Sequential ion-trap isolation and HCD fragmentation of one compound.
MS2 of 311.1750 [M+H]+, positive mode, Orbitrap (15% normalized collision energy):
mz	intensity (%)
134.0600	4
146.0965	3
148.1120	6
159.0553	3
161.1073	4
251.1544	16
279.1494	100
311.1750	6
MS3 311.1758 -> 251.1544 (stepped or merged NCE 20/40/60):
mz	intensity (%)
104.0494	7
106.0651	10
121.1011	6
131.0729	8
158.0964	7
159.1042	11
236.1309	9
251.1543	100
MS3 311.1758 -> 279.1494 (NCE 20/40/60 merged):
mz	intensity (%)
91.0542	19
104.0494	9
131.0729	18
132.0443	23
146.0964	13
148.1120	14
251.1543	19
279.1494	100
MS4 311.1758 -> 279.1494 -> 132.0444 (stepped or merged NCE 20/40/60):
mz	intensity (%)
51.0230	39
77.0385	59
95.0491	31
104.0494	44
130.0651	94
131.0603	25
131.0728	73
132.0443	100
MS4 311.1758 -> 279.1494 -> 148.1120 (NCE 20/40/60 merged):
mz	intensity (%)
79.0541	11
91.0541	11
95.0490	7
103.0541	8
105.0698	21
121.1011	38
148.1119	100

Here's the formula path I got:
C19H23N2O2+ -(C2H4O2)-> C17H19N2+
C19H23N2O2+ -(CH4O)-> C18H19N2O+ -(C10H13N)-> C8H6NO+
C19H23N2O2+ -(CH4O)-> C18H19N2O+ -(C8H5NO)-> C10H14N+
Q: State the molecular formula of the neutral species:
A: C19H22N2O2
Q: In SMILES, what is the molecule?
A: COC(C(=O)NN=Cc1ccc(C)c(C)c1C)c1ccccc1
